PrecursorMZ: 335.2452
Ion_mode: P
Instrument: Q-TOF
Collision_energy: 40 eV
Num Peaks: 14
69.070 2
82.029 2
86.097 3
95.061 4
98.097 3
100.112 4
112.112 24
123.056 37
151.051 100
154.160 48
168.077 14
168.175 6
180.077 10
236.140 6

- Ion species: [M+H]+
- Top-ranked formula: C18H30N4O2
- Deduced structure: CC(C)C(CNC(=O)c1nc(C)c(C)[nH]c1=O)N1CCC(C)CC1
